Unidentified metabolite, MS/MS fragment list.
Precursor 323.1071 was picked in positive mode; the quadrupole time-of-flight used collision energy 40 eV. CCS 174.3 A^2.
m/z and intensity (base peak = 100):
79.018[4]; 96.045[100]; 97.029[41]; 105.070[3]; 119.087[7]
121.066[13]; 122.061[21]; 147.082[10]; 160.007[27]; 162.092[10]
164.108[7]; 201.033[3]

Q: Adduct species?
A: [M+H]+
Q: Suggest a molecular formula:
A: C15H18N2O4S
Q: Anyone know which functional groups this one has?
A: tertiary amine; sulfonamide; benzene ring; furan
Q: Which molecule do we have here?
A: 5-[(7-methyl-2,3,4,5-tetrahydro-1,4-benzoxazepin-4-yl)methyl]furan-2-sulfonamide
Q: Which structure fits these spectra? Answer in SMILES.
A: Cc1ccc2c(c1)CN(Cc1ccc(S(N)(=O)=O)o1)CCO2
